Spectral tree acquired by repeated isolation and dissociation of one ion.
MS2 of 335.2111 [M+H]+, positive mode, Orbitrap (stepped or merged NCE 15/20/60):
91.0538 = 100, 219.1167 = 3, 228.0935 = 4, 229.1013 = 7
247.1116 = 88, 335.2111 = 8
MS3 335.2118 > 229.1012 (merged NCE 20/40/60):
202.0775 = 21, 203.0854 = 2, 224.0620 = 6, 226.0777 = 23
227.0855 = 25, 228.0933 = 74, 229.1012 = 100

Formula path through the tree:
C22H27N2O+ -(C4H14N2O)-> C18H13+
Neutral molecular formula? C22H26N2O. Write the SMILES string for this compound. CN(C)CCNCc1c(OCc2ccccc2)ccc2ccccc12.
